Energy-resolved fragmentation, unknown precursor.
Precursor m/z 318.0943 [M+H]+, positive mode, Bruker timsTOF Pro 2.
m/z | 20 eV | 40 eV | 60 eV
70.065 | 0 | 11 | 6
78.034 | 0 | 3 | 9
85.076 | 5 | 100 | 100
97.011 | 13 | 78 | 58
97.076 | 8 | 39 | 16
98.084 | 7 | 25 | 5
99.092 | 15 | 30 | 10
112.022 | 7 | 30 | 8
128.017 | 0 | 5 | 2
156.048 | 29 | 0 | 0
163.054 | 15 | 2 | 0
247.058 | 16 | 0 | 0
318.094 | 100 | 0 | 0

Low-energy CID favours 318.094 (C12H20N3O3S2+), whereas high-energy CID favours 85.076 (C4H9N2+).
Which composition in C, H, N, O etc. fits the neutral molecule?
C12H19N3O3S2
SMILES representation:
CC(=O)NCc1ccc(S(=O)(=O)N2CCNC(C)C2)s1
